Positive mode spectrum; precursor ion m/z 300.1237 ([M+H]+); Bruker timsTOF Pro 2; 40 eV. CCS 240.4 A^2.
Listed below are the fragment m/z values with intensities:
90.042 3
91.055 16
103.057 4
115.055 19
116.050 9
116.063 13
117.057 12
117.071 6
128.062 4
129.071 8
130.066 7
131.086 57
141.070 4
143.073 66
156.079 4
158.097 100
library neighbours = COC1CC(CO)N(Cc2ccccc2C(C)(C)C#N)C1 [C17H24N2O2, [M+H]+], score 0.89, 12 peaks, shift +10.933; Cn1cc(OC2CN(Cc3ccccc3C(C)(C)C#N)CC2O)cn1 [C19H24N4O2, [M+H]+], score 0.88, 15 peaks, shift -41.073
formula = C17H17NO4
precursor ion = C17H18NO4+
smiles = CC(C)(C#N)c1ccccc1COc1coc(CO)cc1=O
